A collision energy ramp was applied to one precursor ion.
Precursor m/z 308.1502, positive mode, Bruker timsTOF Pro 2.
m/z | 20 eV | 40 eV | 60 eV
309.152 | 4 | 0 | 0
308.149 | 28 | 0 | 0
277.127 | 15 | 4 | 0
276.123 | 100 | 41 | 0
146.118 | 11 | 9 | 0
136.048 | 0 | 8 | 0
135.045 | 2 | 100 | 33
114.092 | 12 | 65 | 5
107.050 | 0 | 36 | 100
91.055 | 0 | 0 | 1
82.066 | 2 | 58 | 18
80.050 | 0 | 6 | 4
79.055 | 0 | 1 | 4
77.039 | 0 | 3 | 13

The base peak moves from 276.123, C15H18NO4+, at the lowest energy to 107.050, C7H7O+, at the highest.
Adduct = [M+H]+
Fragments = 276.123 C15H18NO4+, 146.118 C7H16NO2+, 135.045 C8H7O2+, 114.092 C6H12NO+, 107.050 C7H7O+, 82.066 C5H8N+, 77.039 C6H5+
Formula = C16H21NO5
Smiles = COCC1CC(OC)CN1C(=O)Cc1ccc(C(=O)O)cc1
